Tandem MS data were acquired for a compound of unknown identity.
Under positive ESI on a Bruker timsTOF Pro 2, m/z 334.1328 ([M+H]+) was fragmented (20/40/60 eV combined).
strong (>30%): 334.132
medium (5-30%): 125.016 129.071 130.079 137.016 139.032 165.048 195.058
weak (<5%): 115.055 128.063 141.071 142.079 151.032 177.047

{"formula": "C17H20ClN3O2", "groups": "amide; benzene ring; pyrazole; aryl chloride", "smiles": "CCn1cc(NC(=O)C2(c3cccc(Cl)c3)CCOCC2)cn1"}
